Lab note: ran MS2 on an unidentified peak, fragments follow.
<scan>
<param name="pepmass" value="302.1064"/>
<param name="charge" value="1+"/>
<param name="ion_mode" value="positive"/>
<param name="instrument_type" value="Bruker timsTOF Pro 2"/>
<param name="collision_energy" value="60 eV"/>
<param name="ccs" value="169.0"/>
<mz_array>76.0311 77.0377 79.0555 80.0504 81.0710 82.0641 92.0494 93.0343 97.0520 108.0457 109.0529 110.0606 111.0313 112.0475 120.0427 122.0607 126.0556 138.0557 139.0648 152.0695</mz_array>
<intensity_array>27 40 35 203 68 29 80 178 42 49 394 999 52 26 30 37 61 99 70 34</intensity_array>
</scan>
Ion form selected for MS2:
[M+H]+
Give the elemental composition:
C13H19NO5S
Please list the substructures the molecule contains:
phenol; methoxy; aniline nitrogen; sulfonamide; benzene ring
Which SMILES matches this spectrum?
C(C1CCCCO1)S(=O)(=O)Nc1cc(O)cc(OC)c1
